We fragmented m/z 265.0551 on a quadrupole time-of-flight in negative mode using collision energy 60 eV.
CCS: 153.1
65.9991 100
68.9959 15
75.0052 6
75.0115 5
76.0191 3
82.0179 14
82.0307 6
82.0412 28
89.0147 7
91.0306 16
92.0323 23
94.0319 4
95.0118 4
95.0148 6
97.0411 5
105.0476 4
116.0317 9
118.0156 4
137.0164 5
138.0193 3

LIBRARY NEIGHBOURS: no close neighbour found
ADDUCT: [M-H]-
NEUTRAL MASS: 266.0627
CANDIDATE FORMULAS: C5H14Cl2F2N6 (-0.5 ppm), C8H9F3N4O3 (-1.1 ppm), C9H14O9 (-5.3 ppm), C11H17ClFO2P (-5.6 ppm), C8H12F2N4O2S (-9.5 ppm); 31 CHNOPSFCl formulas within 10 ppm
FORMULA: C8H9F3N4O3
SMILES: Cn1cc(C(=O)NC(CC(=O)O)C(F)(F)F)nn1
